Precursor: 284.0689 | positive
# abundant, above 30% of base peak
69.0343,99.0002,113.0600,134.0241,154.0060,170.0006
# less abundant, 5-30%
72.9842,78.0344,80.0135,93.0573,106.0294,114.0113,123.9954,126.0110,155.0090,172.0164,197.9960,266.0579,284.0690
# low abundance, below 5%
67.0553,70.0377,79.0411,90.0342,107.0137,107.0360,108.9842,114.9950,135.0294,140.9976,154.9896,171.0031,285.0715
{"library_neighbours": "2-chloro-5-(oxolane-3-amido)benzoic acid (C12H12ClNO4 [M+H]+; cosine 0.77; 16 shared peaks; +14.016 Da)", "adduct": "[M+H]+", "candidate_formulas": "C13H14ClNO4 (+1.7 ppm), C11H10FN3O5 (+4.2 ppm), C9H7F2N7O2 (-4.6 ppm), C19H9NO2 (-6.0 ppm); 37 CHNOPSFCl formulas within 10 ppm", "formula": "C13H14ClNO4", "smiles": "O=C(CC1CCOC1)Nc1ccc(Cl)c(C(=O)O)c1", "instrument": "Bruker timsTOF Pro 2", "collision_energy": "stepped 20/40/60 eV", "ccs": "232.8"}
